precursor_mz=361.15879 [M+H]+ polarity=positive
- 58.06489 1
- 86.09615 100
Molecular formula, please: C19H24N2O3S
What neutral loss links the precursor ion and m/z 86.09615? C14H13NO3S
Which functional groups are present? ester; amide; methoxy; tertiary amine; benzene ring; thiophene
Any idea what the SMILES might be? CCN(CC)CCC(=O)Nc1sc(-c2ccccc2)cc1C(=O)OC
MS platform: Orbitrap ID-X
Which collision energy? NCE 30%
